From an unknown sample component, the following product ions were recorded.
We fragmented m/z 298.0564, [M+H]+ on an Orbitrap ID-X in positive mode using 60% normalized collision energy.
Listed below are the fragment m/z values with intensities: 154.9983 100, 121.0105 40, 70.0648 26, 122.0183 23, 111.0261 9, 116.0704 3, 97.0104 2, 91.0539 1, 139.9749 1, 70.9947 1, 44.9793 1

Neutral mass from [M+H]+: 298.0564 - 1.0073 = 297.0491 Da.
Exam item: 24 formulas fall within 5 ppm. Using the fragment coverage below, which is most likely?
C13H15NO3S2 -0.7 ppm, 100%
C9H12FNO9 -1.6 ppm, 64%
C8H16ClN5OS2 +2.2 ppm, 79%
C7H16N5O2PS2 +2.8 ppm, 100%
C10H16FNO4S2 -4.6 ppm, 81%
Candidate C13H15NO3S2 preferred (-0.7 ppm, RDBE 7); candidates such as C7H16N5O2PS2 achieve the same coverage only with more heteroatom kinds.
The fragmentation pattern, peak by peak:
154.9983 C7H7S2+, loss of C6H9NO3
122.0183 C7H6S+, loss of C6H10NO3S
121.0105 C7H5S+, loss of C6H11NO3S
116.0704 C5H10NO2+, loss of C8H6OS2
111.0261 C6H7S+, loss of C7H9NO3S
70.0648 C4H8N+, loss of C9H8O3S2; pyrrolinium (proline/pyrrolidine immonium)
Suggested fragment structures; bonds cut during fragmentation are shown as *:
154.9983 *C1SCCc2sccc21
116.0704 *N1CCCC1C(=O)O
111.0261 *CCc1sccc1*
70.0648 *C1CCCN1*
Taken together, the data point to O=C(O)C1CCCN1C(=O)C1SCCc2sccc21 (C13H15NO3S2).
